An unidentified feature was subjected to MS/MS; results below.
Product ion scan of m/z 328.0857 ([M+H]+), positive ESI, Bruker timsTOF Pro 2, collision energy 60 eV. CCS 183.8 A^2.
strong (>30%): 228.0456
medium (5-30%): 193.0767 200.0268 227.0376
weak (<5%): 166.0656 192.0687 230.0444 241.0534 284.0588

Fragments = 227.0376 C13H8ClN2+; 193.0767 C13H9N2+; 192.0687 C13H8N2+
Formula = C17H14ClN3O2
Rdbe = 12
Smiles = c1cc(Cl)ccc1-n1cnc2ccc(C(=O)N3CC(O)C3)cc21
Name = 1-[1-(4-chlorophenyl)-1H-1,3-benzodiazole-6-carbonyl]azetidin-3-ol
